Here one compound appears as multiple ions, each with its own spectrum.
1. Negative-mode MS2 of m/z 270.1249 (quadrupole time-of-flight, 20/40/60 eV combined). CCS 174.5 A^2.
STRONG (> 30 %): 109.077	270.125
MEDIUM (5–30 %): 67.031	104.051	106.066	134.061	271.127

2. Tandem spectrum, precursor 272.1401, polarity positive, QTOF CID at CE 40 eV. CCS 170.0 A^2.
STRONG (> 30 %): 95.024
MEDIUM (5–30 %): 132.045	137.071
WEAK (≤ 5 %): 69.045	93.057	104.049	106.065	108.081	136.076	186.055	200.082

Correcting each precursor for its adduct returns 271.1322 from 270.1249 as [M-H]-, 271.1328 from 272.1401 as [M+H]+.
formula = C15H17N3O2
fragments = from the [M+H]+ precursor, 137.071 C7H9N2O+, 132.045 C8H6NO+, 106.065 C7H8N+, 95.024 C4H3N2O+
smiles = CC(C)n1cc(C(=O)Nc2ccc3c(c2)COC3)cn1
